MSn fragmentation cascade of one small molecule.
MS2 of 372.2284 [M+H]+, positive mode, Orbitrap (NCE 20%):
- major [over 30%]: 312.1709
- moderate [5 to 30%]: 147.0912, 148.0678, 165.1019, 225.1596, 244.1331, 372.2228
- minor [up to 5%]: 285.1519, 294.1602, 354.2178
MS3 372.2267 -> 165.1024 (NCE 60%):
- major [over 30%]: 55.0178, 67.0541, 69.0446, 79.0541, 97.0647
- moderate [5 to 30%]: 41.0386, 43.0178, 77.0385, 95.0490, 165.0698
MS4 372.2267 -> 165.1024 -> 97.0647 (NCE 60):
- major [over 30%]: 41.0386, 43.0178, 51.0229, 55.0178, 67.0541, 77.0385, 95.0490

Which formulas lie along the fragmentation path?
C21H30N3O3+ -(C12H17NO2)-> C9H13N2O+ -(C3H4N2)-> C6H9O+
From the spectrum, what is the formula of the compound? C21H29N3O3
2D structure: CC(C)OCc1ccccc1CC(=O)NC1CC(Cn2cccn2)CC1O
